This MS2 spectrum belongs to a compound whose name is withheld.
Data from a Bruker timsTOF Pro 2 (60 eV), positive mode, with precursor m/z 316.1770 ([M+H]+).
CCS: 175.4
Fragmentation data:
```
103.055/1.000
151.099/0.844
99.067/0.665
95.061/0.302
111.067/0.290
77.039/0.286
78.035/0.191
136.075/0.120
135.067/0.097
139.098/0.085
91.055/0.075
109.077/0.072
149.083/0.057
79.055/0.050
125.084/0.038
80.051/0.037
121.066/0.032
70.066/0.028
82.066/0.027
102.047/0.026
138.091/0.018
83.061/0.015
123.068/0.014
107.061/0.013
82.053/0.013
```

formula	C16H21N5O2
smiles	c1(C(CO)C(=O)N2CCCC2c2nc(N)n(C)n2)ccccc1
